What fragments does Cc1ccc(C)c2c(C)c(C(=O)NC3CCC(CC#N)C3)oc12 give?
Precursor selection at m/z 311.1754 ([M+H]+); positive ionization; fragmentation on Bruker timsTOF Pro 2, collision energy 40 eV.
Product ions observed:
DOMINANT | 187.076 [C12H11O2+]
INTERMEDIATE | 131.087 [C10H11+] 133.102 [C10H13+] 161.097 [C11H13O+] 91.055 [C7H7+]
MINOR | 116.063 [C9H8+] 204.103 [C12H14NO2+] 143.086 [C11H11+] 186.092 [C12H12NO+]
Ion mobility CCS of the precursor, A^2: 176.1
